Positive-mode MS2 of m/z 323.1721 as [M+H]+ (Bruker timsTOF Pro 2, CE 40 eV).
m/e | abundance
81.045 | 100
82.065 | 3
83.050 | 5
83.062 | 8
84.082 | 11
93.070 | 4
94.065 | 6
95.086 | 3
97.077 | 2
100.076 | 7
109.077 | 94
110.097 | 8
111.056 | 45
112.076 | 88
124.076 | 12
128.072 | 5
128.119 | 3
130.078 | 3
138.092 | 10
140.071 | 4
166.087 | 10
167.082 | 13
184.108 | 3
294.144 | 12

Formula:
C15H22N4O4
Which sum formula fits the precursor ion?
C15H23N4O4+
Identify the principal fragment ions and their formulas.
294.144 C14H20N3O4+; 167.082 C8H11N2O2+; 124.076 C7H10NO+; 112.076 C6H10NO+; 111.056 C5H7N2O+; 109.077 C6H9N2+; 84.082 C5H10N+; 81.045 C4H5N2+
Enter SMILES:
CCc1noc(COC2CN(C(=O)C3(C)CCC(=O)NC3)C2)n1
